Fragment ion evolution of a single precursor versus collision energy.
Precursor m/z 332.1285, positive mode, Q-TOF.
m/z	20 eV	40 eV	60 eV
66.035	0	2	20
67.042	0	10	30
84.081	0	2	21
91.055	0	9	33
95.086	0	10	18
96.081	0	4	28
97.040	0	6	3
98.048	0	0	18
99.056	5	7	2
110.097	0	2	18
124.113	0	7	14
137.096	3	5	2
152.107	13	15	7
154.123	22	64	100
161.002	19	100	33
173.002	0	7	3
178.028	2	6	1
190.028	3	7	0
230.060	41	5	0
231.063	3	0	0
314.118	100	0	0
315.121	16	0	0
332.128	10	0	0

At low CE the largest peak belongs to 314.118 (C13H20N3O4S+); by high CE, 154.123 (C9H16NO+) is largest.
Ion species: [M+H]+
MS2 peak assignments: 314.118 C13H20N3O4S+, 230.060 C8H12N3O3S+, 161.002 C4H5N2O3S+, 154.123 C9H16NO+, 152.107 C9H14NO+, 124.113 C8H14N+, 110.097 C7H12N+, 98.048 C4H6N2O+
Molecular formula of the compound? C13H21N3O5S
Propose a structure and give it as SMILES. Cc1onc(N)c1S(=O)(=O)N1CCCCC1CCCC(=O)O
